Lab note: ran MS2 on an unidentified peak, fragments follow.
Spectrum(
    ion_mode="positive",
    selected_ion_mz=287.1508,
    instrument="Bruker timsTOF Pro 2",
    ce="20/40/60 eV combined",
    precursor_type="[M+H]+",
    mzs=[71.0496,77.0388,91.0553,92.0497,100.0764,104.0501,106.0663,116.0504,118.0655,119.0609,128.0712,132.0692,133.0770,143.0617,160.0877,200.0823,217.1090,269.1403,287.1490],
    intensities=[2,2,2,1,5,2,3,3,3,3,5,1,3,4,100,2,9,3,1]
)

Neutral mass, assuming [M+H]+: 287.1508 - 1.0073 = 286.1435 Da.
A 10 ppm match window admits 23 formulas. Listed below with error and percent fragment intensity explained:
C15H18N4O2 +1.9 ppm, 100%
C12H19FN4O3 -2.1 ppm, 24%
C13H23N2O3P -3.9 ppm, 88%
C8H15FN10O +7.3 ppm, 100%
Rather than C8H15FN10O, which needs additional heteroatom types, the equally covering C15H18N4O2 is selected (+1.9 ppm, RDBE 9).
Sub-formulas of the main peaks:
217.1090 C11H13N4O+, loss of C4H6O
160.0877 C9H10N3+, loss of C6H9NO2
143.0617 C9H7N2+, loss of C6H12N2O2
128.0712 C6H10NO2+, loss of C9H9N3
100.0764 C5H10NO+, loss of C10H9N3O
Result: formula C15H18N4O2, SMILES c1cccc(-n2ccc(NC(=O)CNC(=O)CCC)n2)c1
